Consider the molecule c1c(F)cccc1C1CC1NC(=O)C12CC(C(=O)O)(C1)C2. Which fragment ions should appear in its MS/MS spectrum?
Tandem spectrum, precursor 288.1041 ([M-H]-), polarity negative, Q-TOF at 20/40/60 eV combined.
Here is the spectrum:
[95.0307,0.120](C6H4F-) [108.0463,0.055] [109.0468,0.086](C7H6F-) [110.0613,0.091](C6H8NO-) [122.0604,0.030](C7H8NO-) [133.0450,0.036](C9H6F-) [135.0627,0.080](C9H8F-) [148.0567,0.113](C9H7FN-) [150.0729,0.334](C9H9FN-) [176.0519,0.078](C10H7FNO-) [217.1042,0.029] [244.1138,0.183](C15H15FNO-) [288.1049,1.000](C16H15FNO3-)
